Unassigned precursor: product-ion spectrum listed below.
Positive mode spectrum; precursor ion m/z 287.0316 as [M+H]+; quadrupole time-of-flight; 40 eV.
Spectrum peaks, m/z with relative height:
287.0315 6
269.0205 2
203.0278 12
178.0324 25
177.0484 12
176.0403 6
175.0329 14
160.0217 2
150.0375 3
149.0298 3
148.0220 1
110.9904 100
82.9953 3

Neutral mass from [M+H]+: 287.0316 - 1.0073 = 286.0243 Da.
Tolerance 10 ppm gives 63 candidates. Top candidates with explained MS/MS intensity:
C11H11FN2O2S2 -1.0 ppm, 99%
C6H12ClFN6S2 +2.0 ppm, 99%
C8H9F3N2O4S +2.8 ppm, 100%
C14H10N2OS2 +3.0 ppm, 100%
C10H10N2O6S -5.7 ppm, 99%
Tie-break: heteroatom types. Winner C14H10N2OS2 (+3.0 ppm, RDBE 11); runner-up C8H9F3N2O4S needs more element kinds.
Main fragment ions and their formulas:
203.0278 C10H7N2OS+, loss of C4H4S
177.0484 C9H9N2S+, loss of C5H2OS
176.0403 C9H8N2S+, loss of C5H3OS
175.0329 C9H7N2S+, loss of C5H4OS
110.9904 C5H3OS+, loss of C9H8N2S
Putative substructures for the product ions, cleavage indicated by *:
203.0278 *C(=O)Nc1ccc(-c2nccs2)cc1
177.0484 *Nc1ccc(-c2nccs2)cc1
176.0403 *Nc1ccc(-c2nccs2)cc1
175.0329 *Nc1ccc(-c2nccs2)cc1
Structure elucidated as O=C(Nc1ccc(-c2nccs2)cc1)c1cccs1; its formula is C14H10N2OS2.
